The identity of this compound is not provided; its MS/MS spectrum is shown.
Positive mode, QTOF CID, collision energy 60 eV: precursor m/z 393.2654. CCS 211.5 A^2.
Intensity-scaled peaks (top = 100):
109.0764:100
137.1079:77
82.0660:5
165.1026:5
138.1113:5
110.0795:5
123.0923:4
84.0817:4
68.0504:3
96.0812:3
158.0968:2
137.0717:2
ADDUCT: [M+H]+
FORMULA: C24H32N4O
SMILES: CCc1cccc2c(C3CCN(C(=O)Cc4c(C)nn(CC)c4C)CC3)c[nH]c12
